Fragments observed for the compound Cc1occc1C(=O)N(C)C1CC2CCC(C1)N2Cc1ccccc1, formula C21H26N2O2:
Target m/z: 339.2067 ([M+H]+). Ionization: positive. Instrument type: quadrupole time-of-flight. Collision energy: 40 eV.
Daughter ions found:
91.0543|999 C7H7+
109.0287|719 C6H5O2+
140.0710|250 C7H10NO2+
200.1439|155 C14H18N+
93.0700|122 C7H9+
232.1340|116 C14H18NO2+
174.1280|94 C12H16N+
77.0386|47 C6H5+
Ion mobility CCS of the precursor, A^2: 185.9
